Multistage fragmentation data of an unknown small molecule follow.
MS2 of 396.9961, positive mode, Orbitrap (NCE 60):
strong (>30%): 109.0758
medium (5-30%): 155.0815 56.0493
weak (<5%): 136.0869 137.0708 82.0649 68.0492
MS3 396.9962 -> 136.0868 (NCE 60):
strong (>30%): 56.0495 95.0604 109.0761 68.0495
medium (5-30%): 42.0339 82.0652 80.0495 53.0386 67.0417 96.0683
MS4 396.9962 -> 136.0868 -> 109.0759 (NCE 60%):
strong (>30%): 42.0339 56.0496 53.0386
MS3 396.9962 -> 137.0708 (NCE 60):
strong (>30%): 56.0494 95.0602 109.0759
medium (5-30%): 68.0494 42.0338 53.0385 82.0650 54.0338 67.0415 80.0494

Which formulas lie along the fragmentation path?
C14H14BrN4O3S+ -(C7H4BrNO3S)-> C7H10N3+ -(CHN)-> C6H9N2+
C14H14BrN4O3S+ -(C7H5BrN2O2S)-> C7H9N2O+
Adduct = [M+H]+
Formula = C14H13BrN4O3S
Smiles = Cc1c(CC(=O)NS(=O)(=O)c2cc(Br)cc(C#N)c2)cnn1C
